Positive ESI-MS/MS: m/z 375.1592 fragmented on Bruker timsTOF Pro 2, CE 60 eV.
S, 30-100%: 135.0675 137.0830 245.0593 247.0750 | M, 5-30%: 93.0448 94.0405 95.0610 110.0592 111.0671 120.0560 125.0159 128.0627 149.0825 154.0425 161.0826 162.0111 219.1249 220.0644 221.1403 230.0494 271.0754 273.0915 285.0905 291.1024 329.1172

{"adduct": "[M+H]+", "precursor_ion": "C19H24ClN4O2+", "fragments": "219.1249 C11H15N4O+; 137.0830 C6H9N4+; 94.0405 C4H4N3+", "diagnostic_ions": "125.0159 = chlorobenzyl", "formula": "C19H23ClN4O2", "rdbe": "10", "smiles": "c1cc(Cl)cc(C2CN(c3nccc(NC4CCCOC4)n3)CCO2)c1"}
